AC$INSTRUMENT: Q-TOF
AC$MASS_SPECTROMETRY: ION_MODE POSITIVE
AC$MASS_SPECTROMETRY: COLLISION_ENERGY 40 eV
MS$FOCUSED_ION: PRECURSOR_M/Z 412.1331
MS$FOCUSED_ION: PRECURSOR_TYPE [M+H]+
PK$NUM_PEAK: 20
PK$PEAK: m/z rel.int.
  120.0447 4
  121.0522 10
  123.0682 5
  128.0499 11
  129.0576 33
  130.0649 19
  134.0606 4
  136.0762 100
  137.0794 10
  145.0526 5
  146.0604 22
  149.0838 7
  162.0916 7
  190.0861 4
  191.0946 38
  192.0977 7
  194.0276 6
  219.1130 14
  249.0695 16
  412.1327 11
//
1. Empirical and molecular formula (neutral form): C21H21N3O4S
2. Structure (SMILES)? COc1ccccc1N1CCC(N(C)S(=O)(=O)c2cccc3cnccc23)C1=O
3. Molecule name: N-[1-(2-methoxyphenyl)-2-oxopyrrolidin-3-yl]-N-methylisoquinoline-5-sulfonamide
